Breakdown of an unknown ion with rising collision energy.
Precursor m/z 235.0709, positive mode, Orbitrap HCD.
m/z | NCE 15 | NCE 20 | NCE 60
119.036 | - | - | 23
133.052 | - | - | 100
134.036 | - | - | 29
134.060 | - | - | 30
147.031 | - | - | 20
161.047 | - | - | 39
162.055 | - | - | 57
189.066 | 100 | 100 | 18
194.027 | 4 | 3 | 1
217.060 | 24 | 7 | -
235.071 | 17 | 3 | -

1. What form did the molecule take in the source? [M+H]+
2. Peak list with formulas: 217.060 C11H9N2O3+; 189.066 C10H9N2O2+
3. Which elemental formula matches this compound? C11H10N2O4
4. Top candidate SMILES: COc1ccc2cnn(CC(=O)O)c(=O)c2c1
